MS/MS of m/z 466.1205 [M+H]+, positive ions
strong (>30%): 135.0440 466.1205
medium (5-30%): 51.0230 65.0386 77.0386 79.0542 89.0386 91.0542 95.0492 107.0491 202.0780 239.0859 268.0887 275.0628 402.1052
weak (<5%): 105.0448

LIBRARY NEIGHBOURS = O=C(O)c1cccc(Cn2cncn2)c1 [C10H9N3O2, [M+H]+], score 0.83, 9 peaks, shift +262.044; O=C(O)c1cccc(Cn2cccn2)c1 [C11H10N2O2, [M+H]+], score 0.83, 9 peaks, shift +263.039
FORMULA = C29H20ClNO3
FRAGMENTS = 402.1052 C28H17ClN+; 135.0440 C8H7O2+; 107.0491 C7H7O+; 95.0492 C6H7O+; 79.0542 C6H7+
DIAGNOSTIC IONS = 91.0542 = benzyl/tropylium; 77.0386 = phenyl
SMILES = O=C(O)c1cccc(CN2C(=O)C(=C(c3ccccc3)c3ccc(Cl)cc3)c3ccccc32)c1
INSTRUMENT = Orbitrap ID-X, MSn scans merged into one pseudo-MS2
COLLISION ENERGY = stepped or merged NCE 20/40/45/60
